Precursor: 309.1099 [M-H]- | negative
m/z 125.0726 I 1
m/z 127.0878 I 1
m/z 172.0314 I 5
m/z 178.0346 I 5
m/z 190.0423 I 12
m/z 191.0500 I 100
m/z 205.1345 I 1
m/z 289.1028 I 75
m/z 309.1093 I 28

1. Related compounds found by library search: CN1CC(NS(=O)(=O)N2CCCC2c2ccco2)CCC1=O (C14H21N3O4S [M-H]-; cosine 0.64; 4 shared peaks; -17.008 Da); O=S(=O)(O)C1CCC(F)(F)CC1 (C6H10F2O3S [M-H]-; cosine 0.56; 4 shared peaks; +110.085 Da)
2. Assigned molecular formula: C12H20F2N2O3S
3. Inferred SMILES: N(C1CC(=O)N(CC)C1)S(=O)(=O)CC1CCCC1(F)F
4. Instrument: Bruker timsTOF Pro 2
5. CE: 20 eV
6. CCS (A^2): 170.3
